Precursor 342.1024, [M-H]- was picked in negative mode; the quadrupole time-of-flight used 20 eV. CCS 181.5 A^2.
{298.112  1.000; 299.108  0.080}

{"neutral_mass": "343.1090", "formula": "C15H21NO6S", "neutral_losses": "CO2 (carbon dioxide) to 298.112", "groups": "carboxylic acid, methoxy, sulfonamide, furan", "smiles": "COCC1(C2CCC2)CN(S(=O)(=O)c2cc(C(=O)O)oc2C)C1"}
